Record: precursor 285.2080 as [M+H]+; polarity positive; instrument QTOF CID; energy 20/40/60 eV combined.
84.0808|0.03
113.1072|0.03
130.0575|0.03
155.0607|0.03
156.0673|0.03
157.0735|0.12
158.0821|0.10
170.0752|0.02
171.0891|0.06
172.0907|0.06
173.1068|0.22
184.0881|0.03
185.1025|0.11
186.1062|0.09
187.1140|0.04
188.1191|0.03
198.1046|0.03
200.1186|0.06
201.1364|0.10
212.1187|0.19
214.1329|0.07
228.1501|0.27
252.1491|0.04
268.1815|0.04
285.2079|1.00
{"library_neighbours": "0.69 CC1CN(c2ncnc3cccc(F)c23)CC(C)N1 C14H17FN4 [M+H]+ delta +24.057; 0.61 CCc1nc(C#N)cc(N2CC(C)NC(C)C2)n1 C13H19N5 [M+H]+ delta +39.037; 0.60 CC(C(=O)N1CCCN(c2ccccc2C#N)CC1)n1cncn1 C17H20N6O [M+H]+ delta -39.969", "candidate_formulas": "C14H25FN4O (-1.8 ppm), C17H24N4 (+2.2 ppm), C7H22F2N10 (+3.6 ppm), C16H29ClN2 (-4.2 ppm), C14H28N4S (-9.7 ppm); 7 CHNOPSFCl formulas within 10 ppm", "formula": "C17H24N4", "smiles": "CC1CN(c2ncnc3ccc(C(C)C)cc23)CC(C)N1"}
